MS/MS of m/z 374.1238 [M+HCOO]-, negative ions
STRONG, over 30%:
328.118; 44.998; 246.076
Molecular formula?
C18H19NO5
Losses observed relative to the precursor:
CH2O2 (formic acid from the adduct) to 328.118
Structure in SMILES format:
COc1cccc2cc(C(=O)NCC(C)(O)Cc3ccco3)oc12
Which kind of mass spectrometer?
Orbitrap ID-X
Which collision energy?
NCE 15
